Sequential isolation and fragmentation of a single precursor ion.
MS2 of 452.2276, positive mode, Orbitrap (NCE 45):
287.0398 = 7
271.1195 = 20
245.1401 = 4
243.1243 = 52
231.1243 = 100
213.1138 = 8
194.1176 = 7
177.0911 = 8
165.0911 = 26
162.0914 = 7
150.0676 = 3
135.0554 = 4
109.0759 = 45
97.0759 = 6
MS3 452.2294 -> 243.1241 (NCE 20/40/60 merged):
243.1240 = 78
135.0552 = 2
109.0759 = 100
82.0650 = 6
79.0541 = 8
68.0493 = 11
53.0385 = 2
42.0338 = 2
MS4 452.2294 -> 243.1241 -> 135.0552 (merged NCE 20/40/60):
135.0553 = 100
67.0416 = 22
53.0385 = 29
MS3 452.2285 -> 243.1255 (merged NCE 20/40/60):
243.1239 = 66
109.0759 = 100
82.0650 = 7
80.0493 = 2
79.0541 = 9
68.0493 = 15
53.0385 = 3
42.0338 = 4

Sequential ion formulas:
C24H30N5O4+ -(C11H15NO3)-> C13H15N4O+ -(C6H8N2)-> C7H7N2O+
Question: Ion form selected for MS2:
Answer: [M+H]+
Question: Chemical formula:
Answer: C24H29N5O4
Question: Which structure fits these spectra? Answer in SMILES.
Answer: COc1ccc(CCNC(=O)Cn2c(-n3nc(C)cc3C)nc3c(c2=O)CCC3)cc1OC
